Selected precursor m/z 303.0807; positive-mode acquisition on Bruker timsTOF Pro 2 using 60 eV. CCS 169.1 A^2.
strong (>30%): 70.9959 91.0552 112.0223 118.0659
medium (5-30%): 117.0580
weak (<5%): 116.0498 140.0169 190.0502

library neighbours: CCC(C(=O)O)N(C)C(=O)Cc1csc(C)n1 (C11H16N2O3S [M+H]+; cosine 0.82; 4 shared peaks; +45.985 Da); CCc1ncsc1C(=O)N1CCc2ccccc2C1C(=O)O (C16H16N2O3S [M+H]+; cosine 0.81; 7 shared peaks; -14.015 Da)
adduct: [M+H]+
candidate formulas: C15H14N2O3S (+3.0 ppm), C13H11FN6S (-5.2 ppm), C16H7FN6 (+6.0 ppm), C9H17Cl2FN4O2 (+7.2 ppm), C17H15ClO3 (+8.1 ppm); 60 CHNOPSFCl formulas within 10 ppm
formula: C15H14N2O3S
fragments: 140.0169 C6H6NOS+, 118.0659 C8H8N+, 117.0580 C8H7N+, 112.0223 C5H6NS+, 91.0552 C7H7+
smiles: Cc1nc(CC(=O)N2CC(C(=O)O)c3ccccc32)cs1
